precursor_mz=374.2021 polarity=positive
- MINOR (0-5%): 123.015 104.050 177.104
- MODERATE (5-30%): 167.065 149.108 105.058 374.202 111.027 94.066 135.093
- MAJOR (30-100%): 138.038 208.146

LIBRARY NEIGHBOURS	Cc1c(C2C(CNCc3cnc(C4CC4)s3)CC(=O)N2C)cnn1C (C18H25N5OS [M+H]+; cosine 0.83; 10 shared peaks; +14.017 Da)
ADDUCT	[M+H]+
NEUTRAL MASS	373.1936
FORMULA	C19H27N5OS
PRECURSOR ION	C19H28N5OS+
FRAGMENTS	208.146 C11H18N3O+; 167.065 C8H11N2S+; 149.108 C9H13N2+; 138.038 C7H8NS+; 105.058 C7H7N+
RDBE	9
SMILES	Cc1nn(C)c(C)c1C1C(CNCc2cnc(C3CC3)s2)CC(=O)N1C
INSTRUMENT	Bruker timsTOF Pro 2
COLLISION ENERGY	stepped 20/40/60 eV
CCS	188.9
